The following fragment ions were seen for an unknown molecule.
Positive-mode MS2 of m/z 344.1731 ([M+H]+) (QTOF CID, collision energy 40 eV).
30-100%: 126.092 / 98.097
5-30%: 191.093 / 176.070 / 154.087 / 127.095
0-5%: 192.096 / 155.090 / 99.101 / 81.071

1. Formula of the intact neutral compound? C17H21N5O3
2. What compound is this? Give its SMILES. c1(-c2ccccc2OC)nnc(NC(=O)CN2CCCCCC2=O)[nH]1
